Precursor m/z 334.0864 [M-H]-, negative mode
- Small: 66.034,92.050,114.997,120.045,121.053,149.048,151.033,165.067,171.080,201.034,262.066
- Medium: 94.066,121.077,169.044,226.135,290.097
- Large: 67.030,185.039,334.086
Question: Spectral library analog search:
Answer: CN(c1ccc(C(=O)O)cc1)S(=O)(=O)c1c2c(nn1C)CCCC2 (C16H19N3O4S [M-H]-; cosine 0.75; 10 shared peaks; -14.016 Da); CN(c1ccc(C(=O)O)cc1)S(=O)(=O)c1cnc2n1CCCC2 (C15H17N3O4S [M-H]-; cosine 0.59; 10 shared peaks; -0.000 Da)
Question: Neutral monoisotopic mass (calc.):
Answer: 335.0940
Question: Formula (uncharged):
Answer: C15H17N3O4S
Question: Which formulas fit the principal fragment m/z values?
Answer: 185.039 C7H9N2O2S-; 169.044 C7H9N2OS-; 67.030 C3H3N2-
Question: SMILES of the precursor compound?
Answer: CN(c1ccc(C(=O)O)cc1)S(=O)(=O)c1ccnn1C1CCC1
Question: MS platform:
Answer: Orbitrap ID-X
Question: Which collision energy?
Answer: merged NCE 20/30/60
